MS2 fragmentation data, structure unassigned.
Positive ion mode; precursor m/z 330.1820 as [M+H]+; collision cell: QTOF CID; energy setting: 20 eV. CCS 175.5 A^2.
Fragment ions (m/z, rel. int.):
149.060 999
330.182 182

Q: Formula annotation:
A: C18H23N3O3
Q: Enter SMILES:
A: c1(CN2CCOC(Cn3cc(C)cn3)C2)ccc2c(c1)OCCO2
